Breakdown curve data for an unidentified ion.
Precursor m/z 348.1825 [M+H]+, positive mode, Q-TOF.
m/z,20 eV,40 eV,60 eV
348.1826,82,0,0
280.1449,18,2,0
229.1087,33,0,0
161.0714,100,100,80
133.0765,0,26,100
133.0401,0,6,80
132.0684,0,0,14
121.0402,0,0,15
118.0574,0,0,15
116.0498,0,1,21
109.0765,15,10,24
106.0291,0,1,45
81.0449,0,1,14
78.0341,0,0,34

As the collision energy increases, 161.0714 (C9H9N2O+) gives way to 133.0765 (C8H9N2+) as the dominant ion.
FORMULA: C20H21N5O
SMILES: O=C(c1cccnc1NCCCn1cccn1)N1CCc2ccccc21
